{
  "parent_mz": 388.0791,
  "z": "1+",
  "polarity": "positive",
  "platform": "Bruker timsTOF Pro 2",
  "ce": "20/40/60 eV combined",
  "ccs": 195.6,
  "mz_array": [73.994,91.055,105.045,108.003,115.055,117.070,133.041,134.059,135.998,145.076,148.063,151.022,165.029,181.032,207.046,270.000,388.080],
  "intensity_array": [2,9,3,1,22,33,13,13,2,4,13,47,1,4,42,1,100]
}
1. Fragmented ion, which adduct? [M+H]+
2. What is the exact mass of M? 387.0711
3. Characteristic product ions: 91.055 = benzyl/tropylium
4. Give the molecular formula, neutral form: C18H17N3O3S2
5. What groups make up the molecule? methoxy; aniline nitrogen; sulfonamide; benzene ring
6. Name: N-[5-(4-methoxyphenyl)-1,3,4-thiadiazol-2-yl]-2,3-dihydro-1H-indene-5-sulfonamide
7. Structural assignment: COc1ccc(-c2nnc(NS(=O)(=O)c3ccc4c(c3)CCC4)s2)cc1
